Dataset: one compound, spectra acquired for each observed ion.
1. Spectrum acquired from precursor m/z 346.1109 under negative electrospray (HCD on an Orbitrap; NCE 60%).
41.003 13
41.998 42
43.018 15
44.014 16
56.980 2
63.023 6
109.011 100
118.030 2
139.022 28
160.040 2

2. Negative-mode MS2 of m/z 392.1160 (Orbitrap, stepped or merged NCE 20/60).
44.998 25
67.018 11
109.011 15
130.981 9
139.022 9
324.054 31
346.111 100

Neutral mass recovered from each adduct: 347.1182 from 346.1109 as [M-H]-; 347.1178 from 392.1160 as [M+HCOO]-.
formula	C18H21NO4S
fragments	from the [M-H]- precursor, 139.022 C7H7OS-, 109.011 C6H5S-, 44.014 CH2NO-, 43.018 C2H3O-, 41.998 CNO-
smiles	COc1ccc(C(CCO)NC(=O)c2cc3c(s2)CCOC3)cc1
